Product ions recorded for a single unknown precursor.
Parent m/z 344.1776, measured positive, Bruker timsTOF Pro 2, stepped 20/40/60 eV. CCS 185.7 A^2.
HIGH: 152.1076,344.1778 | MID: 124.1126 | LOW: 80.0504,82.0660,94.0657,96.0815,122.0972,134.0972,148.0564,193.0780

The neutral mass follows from [M+H]+ as 344.1776 - 1.0073 = 343.1703 Da.
46 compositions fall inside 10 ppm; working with C19H22FN3O2 (+2.1 ppm; RDBE 10).
The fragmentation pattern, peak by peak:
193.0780 C10H10FN2O+, loss of C9H13NO
152.1076 C9H14NO+, loss of C10H9FN2O
124.1126 C8H14N+, loss of C11H9FN2O2
96.0815 C6H10N+, loss of C13H13FN2O2
82.0660 C5H8N+, loss of C14H15FN2O2
Which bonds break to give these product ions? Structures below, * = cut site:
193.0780 *Nc1noc(-c2ccccc2F)c1C
152.1076 *C(=O)C1CCN(C2CC2)CC1
124.1126 *C1CCN(C2CC2)CC1
Name: 1-cyclopropyl-N-[5-(2-fluorophenyl)-4-methyl-1,2-oxazol-3-yl]piperidine-4-carboxamide; Formula: C19H22FN3O2; SMILES: c1(F)ccccc1-c1onc(NC(=O)C2CCN(C3CC3)CC2)c1C
